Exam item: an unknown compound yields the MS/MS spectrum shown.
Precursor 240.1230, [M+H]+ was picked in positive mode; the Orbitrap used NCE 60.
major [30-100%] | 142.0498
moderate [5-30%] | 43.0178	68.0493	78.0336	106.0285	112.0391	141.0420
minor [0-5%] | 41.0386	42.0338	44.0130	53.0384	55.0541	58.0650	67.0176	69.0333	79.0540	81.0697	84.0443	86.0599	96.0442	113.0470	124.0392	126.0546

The [M+H]+ assignment implies a neutral mass of 240.1230 - 1.0073 = 239.1157 Da.
Accurate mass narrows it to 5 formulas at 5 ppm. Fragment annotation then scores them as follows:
C12H17NO4 -0.1 ppm, 100%
C10H19F2NOS +0.8 ppm, 65%
C6H18N5O3P +4.2 ppm, 24%
Assigning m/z 112.0391 as C5H6NO2+ works for C12H17NO4; the same peak has no subformula in C10H19F2NOS.
Taking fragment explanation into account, C12H17NO4 ranks highest (-0.1 ppm; RDBE 5).
Proposed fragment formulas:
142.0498 C6H8NO3+, loss of C6H10O
141.0420 C6H7NO3+, loss of C6H11O
112.0391 C5H6NO2+, loss of C7H12O2
106.0285 C6H4NO+, loss of C6H14O3
96.0442 C5H6NO+, loss of C7H12O3
79.0540 C6H7+, loss of C6H11NO4
78.0336 C5H4N+, loss of C7H14O4
69.0333 C4H5O+, loss of C8H13NO3
43.0178 C2H3O+, loss of C10H15NO3
Substructures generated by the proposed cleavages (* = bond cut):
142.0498 *Oc1cc(C)[nH]c(=O)c1O*
141.0420 *Oc1cc(C)[nH]c(=O)c1O*
106.0285 *c1cc(C)[nH]c(=O)c1*
Biosynthetic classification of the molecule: Alkaloids > Nicotinic acid alkaloids
Confirmed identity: Dihydroisoflavipucine, C12H17NO4, Cc1cc2c(c(=O)[nH]1)OC(C(O)CC(C)C)O2
